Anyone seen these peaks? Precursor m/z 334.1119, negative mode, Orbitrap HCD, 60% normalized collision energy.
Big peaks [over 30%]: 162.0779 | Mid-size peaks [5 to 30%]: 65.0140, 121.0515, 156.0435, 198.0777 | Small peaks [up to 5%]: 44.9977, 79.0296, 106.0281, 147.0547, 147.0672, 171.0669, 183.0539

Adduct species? [M+HCOO]-. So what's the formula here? C11H14F3N5O. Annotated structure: Cc1nc(NC(CO)CC(F)(F)F)c2cnn(C)c2n1.
